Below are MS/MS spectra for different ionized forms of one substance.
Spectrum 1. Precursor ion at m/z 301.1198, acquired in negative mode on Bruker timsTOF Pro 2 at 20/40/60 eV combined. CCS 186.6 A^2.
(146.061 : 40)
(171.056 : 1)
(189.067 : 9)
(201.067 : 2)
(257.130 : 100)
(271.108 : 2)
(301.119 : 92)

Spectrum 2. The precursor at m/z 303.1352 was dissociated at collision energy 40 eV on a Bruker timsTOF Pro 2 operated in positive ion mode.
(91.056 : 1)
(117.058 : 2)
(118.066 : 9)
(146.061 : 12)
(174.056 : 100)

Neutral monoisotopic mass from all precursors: 302.1271 from 301.1198 as [M-H]-; 302.1279 from 303.1352 as [M+H]+.
1. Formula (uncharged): C16H18N2O4
2. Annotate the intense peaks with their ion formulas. from the [M-H]- precursor, 257.130 C15H17N2O2-, 189.067 C10H9N2O2-, 146.061 C9H8NO-
3. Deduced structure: CC1(C(=O)O)CCN(C(=O)c2ccc3c(c2)CCC(=O)N3)C1
